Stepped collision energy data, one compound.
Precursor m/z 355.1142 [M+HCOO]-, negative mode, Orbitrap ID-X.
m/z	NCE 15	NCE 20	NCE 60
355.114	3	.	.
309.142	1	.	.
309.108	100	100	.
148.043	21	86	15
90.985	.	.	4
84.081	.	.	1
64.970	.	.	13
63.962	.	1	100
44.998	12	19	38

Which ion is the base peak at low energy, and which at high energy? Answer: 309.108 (C12H19F2N2O3S-) and 63.962 (O2S-), respectively.
Question: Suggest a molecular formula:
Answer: C12H20F2N2O3S
Question: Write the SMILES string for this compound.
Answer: O=C(NC1CCC(F)(F)CC1)N1CCCS(=O)(=O)CC1
